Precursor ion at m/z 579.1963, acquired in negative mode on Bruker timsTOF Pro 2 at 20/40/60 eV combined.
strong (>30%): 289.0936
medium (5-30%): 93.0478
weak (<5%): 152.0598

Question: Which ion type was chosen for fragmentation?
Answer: [2M-H]-
Question: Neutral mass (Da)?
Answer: 290.1015
Question: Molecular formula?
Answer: C13H14N4O4
Question: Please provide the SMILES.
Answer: O=C(O)C1CCN(C(=O)Cn2nc3ccccn3c2=O)C1
